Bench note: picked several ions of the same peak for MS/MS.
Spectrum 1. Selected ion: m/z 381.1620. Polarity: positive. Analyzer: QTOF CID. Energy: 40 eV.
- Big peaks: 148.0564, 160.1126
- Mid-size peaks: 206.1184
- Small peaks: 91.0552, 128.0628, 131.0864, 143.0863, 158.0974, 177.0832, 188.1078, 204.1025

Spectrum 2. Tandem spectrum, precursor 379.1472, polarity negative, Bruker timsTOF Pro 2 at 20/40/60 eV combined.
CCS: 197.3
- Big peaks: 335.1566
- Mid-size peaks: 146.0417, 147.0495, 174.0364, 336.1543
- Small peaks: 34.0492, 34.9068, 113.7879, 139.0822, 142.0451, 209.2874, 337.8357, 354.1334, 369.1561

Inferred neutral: 380.1547 from 381.1620 as [M+H]+; 380.1545 from 379.1472 as [M-H]-
Question: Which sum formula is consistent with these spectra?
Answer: C22H21FN2O3
Question: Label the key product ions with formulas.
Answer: from the [M-H]- precursor, 335.1566 C21H20FN2O-; 174.0364 C10H5FNO-; 147.0495 C9H6FN-; 146.0417 C9H5FN-
Question: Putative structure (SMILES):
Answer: O=C(Cc1c[nH]c2ccc(F)cc12)N1CCC(C(=O)O)(c2ccccc2)CC1
